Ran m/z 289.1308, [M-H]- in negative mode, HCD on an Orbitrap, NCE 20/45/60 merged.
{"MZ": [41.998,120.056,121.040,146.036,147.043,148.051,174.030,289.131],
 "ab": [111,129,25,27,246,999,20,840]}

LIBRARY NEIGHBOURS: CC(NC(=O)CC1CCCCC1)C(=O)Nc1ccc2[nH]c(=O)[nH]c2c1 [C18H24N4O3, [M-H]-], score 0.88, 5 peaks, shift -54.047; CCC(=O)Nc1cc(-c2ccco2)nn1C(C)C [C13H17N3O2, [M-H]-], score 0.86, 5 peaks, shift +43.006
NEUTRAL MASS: 290.1379
FORMULA: C14H18N4O3
PRECURSOR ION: C14H17N4O3-
FRAGMENTS: 148.051 C7H6N3O-, 147.043 C7H5N3O-, 120.056 C6H6N3-, 41.998 CNO-
SMILES: O=C(CN1CCCC1CO)Nc1ccc2[nH]c(=O)[nH]c2c1
